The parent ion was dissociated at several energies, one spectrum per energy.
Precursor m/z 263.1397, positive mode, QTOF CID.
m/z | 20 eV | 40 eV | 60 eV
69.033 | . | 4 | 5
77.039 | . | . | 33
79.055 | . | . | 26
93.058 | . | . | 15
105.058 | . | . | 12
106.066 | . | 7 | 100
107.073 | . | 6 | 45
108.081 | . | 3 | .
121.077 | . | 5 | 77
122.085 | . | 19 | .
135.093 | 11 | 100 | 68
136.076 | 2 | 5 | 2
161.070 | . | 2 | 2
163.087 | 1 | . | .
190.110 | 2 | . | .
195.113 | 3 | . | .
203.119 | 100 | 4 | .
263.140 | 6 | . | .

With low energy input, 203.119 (C12H15N2O+) is the prominent product ion; with high energy input, 106.066 (C7H8N+) is.
Adduct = [M+H]+
Fragments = 203.119 C12H15N2O+, 135.093 C8H11N2+, 122.085 C7H10N2+, 121.077 C7H9N2+, 107.073 C7H9N+, 106.066 C7H8N+, 105.058 C7H7N+, 77.039 C6H5+
Formula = C14H18N2O3
Smiles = COC(=O)CNc1cc(NC(=O)C2CC2)ccc1C
